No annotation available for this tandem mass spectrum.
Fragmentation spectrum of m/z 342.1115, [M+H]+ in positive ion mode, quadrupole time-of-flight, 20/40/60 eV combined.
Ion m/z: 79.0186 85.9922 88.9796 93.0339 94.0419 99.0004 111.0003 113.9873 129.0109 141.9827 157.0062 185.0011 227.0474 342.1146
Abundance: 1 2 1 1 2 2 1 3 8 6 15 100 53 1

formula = C16H20ClNO5
smiles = c1(OC)cc(C(=O)N2CCCC2C(=O)O)cc(Cl)c1OCCC
